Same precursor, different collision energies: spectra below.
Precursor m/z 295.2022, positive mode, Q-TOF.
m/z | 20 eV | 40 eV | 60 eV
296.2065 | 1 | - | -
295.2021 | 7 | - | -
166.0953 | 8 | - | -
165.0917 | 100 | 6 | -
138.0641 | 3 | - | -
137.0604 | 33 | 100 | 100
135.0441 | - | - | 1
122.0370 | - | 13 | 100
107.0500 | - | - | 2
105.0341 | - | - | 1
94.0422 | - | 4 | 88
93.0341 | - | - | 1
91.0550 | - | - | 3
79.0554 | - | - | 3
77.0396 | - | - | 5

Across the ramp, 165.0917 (C10H13O2+) is the base peak at the low end and 137.0604 (C8H9O2+) at the high end.
- Ionized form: [M+H]+
- Formula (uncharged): C16H26N2O3
- Top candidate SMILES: CCOc1ccc(CNCC2CN(C)CCO2)cc1OC
